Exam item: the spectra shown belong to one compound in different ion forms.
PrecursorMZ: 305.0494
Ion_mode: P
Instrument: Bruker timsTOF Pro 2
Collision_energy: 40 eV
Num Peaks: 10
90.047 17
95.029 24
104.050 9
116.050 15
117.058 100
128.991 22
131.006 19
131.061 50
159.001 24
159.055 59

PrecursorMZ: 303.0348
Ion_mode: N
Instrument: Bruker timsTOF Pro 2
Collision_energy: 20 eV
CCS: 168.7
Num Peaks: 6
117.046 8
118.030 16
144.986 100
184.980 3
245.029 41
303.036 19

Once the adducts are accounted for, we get 304.0421 from 305.0494 as [M+H]+, 304.0421 from 303.0348 as [M-H]-.
Which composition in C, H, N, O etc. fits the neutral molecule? C15H10ClFN2O2
Fragment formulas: from the [M+H]+ precursor, 159.055 C9H7N2O+; 159.001 C7H5ClFO+; 128.991 C6H3ClF+; 117.058 C8H7N+; 95.029 C6H4F+
Propose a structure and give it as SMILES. Fc1ccc(OCC(=O)Nc2ccc(C#N)cc2)c(Cl)c1
